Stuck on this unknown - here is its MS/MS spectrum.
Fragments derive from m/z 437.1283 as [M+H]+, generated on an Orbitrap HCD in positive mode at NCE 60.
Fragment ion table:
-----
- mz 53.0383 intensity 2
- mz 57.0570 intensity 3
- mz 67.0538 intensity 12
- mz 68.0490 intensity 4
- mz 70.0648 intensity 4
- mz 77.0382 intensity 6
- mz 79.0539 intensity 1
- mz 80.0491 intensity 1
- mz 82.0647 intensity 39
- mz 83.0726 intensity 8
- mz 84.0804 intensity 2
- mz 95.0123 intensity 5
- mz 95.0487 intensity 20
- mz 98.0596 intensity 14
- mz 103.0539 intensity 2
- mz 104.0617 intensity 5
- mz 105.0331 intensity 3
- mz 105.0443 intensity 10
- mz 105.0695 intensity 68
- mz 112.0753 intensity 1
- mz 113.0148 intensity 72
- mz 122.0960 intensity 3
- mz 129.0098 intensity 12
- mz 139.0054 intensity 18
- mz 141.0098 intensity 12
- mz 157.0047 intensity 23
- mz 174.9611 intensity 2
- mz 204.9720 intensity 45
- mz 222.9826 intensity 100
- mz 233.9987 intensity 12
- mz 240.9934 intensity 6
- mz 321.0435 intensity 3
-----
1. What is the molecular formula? C21H25ClN2O4S
2. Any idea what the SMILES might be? C1CN(S(=O)(=O)c2cc(Cl)ccc2OC)CCC1C(=O)NCCc1ccccc1
